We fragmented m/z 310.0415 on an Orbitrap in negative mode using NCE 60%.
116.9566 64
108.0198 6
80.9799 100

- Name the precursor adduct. [M-H]-
- Give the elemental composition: C13H14ClN3O2S
- Candidate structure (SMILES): s1c(Cl)ccc1C(=O)Nc1cnn(CC2CCCO2)c1
